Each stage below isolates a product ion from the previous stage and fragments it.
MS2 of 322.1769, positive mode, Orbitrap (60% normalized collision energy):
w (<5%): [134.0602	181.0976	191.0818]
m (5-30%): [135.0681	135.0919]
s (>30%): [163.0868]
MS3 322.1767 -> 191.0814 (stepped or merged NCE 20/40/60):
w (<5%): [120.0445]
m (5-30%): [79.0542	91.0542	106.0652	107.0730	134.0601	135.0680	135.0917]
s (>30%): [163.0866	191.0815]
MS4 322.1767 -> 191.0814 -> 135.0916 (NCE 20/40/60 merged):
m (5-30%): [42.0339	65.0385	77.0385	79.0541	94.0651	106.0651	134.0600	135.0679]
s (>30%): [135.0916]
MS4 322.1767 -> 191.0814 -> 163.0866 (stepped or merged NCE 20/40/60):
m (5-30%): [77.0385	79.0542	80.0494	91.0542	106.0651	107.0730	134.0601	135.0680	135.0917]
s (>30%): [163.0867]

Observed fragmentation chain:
C16H24N3O4+ -(C6H13NO2)-> C10H11N2O2+ -(C2O2)-> C8H11N2+
C16H24N3O4+ -(C6H13NO2)-> C10H11N2O2+ -(CO)-> C9H11N2O+
Adduct: [M+H]+
Formula: C16H23N3O4
Smiles: CCC(C)C(NC(=O)Cn1nc2c(cc1=O)CCCC2)C(=O)O
